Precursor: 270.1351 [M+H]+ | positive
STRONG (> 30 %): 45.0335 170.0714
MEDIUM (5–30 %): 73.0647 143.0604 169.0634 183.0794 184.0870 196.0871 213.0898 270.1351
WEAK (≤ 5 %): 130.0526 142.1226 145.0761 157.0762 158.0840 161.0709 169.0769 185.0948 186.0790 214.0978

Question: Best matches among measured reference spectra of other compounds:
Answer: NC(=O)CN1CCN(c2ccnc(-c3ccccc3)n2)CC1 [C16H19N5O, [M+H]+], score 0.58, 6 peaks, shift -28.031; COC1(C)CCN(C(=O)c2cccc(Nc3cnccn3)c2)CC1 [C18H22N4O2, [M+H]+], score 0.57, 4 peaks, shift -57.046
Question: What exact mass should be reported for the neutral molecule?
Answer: 269.1277
Question: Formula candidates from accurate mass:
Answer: C14H15N5O (+0.6 ppm), C10H20FNO6 (+1.3 ppm), C11H24FNOS2 (-1.9 ppm), C14H23NS2 (+2.3 ppm); 6 CHNOPSFCl formulas within 5 ppm
Question: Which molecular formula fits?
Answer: C14H15N5O
Question: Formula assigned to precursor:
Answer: C14H16N5O+
Question: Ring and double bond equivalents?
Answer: 10
Question: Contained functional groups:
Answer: benzene ring
Question: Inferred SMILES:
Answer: CCOCCn1cc(-c2cnc3ccccc3n2)nn1
Question: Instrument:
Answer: Orbitrap ID-X
Question: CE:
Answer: NCE 30%
